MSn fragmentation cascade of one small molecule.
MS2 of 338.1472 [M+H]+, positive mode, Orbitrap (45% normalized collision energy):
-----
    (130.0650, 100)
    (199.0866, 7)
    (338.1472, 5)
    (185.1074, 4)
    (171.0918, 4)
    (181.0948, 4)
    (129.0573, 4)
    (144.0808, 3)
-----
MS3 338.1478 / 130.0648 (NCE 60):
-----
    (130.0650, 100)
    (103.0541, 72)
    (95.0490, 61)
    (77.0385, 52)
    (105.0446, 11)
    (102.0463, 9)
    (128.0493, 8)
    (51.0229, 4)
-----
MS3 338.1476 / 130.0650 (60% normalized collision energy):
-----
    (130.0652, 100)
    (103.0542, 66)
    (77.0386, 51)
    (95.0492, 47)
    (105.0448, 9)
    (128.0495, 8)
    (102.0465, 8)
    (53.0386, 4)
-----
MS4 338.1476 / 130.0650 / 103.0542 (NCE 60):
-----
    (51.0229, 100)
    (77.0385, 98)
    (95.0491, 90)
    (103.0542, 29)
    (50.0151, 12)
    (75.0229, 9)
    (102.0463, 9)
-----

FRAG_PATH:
C17H19F3N3O+, minus C8H11F3N2O gives C9H8N+, minus CHN gives C8H7+
Write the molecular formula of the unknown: C17H18F3N3O. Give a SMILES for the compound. CC1CN(C(=O)c2ccnc3ccccc23)CCN1CC(F)(F)F.
